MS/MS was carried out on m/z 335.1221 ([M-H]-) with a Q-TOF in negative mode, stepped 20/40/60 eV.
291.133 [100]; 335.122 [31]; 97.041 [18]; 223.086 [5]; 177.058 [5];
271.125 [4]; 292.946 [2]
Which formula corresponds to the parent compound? C17H18F2N2O3
Which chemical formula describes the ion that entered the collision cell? C17H17F2N2O3-
Fragment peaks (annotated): 291.133 C16H17F2N2O-; 271.125 C16H16FN2O-; 97.041 C4H5N2O-
What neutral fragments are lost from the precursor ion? CO2 (carbon dioxide) to 291.133
Ring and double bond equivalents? 9
2D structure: O=C(O)c1coc(CN2CCC(C(F)c3ccccc3F)CC2)n1
